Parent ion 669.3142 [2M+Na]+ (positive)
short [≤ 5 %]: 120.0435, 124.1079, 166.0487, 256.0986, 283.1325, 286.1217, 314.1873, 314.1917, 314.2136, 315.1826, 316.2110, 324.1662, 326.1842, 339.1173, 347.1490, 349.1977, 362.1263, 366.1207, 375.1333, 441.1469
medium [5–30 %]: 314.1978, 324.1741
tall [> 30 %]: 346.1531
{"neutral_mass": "323.1634", "formula": "C19H21N3O2", "precursor_ion": "C38H42N6NaO4+", "fragments": "346.1531 C19H21N3NaO2+", "groups": "amide, lactam, benzene ring, pyridine", "smiles": "CCN(C(=O)c1ccc(C)nc1)C1CCN(c2ccccc2)C1=O", "instrument": "Bruker timsTOF Pro 2", "collision_energy": "40 eV", "ccs": "252.2"}
